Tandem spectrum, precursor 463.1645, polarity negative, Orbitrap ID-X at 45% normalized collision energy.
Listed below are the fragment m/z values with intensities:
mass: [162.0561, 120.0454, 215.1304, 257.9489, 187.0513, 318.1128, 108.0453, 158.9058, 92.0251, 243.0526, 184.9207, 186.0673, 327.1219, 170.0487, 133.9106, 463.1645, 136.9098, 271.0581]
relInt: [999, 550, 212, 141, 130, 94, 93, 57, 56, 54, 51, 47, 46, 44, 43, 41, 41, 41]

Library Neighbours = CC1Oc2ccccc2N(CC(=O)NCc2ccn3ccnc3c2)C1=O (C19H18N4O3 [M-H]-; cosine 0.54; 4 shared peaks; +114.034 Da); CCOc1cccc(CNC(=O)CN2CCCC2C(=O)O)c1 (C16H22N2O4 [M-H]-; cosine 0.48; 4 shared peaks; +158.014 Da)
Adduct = [M-H]-
Neutral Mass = 464.1728
Formula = C24H25ClN6O2
Fragments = 318.1128 C15H17ClN5O-; 186.0673 C10H8N3O-; 162.0561 C9H8NO2-; 120.0454 C7H6NO-; 108.0453 C6H6NO-; 92.0251 C4H2N3-
Smiles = C=CC(=O)Nc1cccc(Oc2nc(Nc3ccc(N4CCN(C)CC4)cc3)ncc2Cl)c1
